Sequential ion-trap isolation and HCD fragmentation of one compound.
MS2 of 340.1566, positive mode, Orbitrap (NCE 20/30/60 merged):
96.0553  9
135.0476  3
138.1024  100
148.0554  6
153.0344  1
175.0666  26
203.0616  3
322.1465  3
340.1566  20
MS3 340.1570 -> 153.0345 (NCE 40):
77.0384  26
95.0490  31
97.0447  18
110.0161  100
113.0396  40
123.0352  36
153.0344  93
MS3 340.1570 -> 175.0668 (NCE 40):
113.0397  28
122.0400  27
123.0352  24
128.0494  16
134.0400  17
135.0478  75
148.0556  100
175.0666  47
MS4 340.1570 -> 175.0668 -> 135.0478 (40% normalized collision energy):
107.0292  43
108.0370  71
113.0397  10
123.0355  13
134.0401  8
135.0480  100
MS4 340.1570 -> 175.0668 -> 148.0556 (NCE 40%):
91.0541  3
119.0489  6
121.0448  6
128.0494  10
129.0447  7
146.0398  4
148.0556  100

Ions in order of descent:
C18H19FN5O+ -(C8H11N3O)-> C10H8FN2+ -(C2H2N)-> C8H6FN+
C18H19FN5O+ -(C8H11N3O)-> C10H8FN2+ -(CHN)-> C9H7FN+
Adduct: [M+H]+
Formula: C18H18FN5O
Smiles: n1c(NC(=O)Cc2ccn(-c3ccc(F)cc3)n2)cc2n1CCCC2
